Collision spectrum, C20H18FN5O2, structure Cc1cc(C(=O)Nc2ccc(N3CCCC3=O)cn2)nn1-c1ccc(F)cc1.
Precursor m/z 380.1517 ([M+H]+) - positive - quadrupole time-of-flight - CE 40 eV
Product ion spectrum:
Small: [160.044 [C9H5FN2+]]
Medium: [161.071 [C9H9N2O+] 362.142 [C20H17FN5O+]]
Large: [203.062 [C11H8FN2O+]]
CCS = 199.2
